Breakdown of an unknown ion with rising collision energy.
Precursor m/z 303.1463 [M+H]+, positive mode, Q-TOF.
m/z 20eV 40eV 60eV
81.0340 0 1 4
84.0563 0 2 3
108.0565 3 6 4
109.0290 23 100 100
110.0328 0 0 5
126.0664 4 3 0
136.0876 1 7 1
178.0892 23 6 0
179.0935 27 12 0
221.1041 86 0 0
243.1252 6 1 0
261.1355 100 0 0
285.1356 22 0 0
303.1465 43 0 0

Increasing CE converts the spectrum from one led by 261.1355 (C13H17N4O2+) to one led by 109.0290 (C6H5O2+).
Give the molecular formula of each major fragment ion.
285.1356 C15H17N4O2+, 261.1355 C13H17N4O2+, 221.1041 C10H13N4O2+, 179.0935 C8H11N4O+, 109.0290 C6H5O2+
What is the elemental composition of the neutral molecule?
C15H18N4O3
Name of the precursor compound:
N-{1-[1-(3-methylfuran-2-carbonyl)pyrrolidin-3-yl]-1H-pyrazol-3-yl}acetamide
Elucidated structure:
CC(=O)Nc1ccn(C2CCN(C(=O)c3occc3C)C2)n1
